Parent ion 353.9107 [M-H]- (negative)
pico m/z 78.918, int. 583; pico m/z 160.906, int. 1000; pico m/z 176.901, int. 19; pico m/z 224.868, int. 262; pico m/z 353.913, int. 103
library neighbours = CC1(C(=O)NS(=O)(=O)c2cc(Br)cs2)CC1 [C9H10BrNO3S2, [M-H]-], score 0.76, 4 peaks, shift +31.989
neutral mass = 354.9184
formula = C9H10BrNO5S2
fragments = 224.868 C4H2BrO2S2-, 160.906 C4H2BrS-, 78.918 Br-
smiles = N1(S(=O)(=O)c2sccc2Br)CCOCC1C(=O)O
instrument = Bruker timsTOF Pro 2
collision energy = 20/40/60 eV combined
ccs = 179.0
